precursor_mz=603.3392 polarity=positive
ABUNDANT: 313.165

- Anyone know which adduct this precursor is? [2M+Na]+
- What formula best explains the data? C15H22N4O2
- Precursor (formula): C30H44N8NaO4+
- MS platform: Bruker timsTOF Pro 2
- Which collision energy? 40 eV
- Collision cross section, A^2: 239.5
